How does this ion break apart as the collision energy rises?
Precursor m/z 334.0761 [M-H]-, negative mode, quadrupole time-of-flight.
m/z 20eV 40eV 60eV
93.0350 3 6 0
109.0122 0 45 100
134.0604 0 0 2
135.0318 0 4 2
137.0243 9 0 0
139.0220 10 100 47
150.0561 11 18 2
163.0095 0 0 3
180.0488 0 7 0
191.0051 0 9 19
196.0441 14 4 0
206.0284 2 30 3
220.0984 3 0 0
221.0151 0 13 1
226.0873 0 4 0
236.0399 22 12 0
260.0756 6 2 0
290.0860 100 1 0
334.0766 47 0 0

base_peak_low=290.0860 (C15H16NO3S-); base_peak_high=109.0122 (C6H5S-)
Give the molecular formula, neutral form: C16H17NO5S. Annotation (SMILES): Cc1oc(CN(C)C(=O)c2cc3c(s2)CCOC3)cc1C(=O)O.
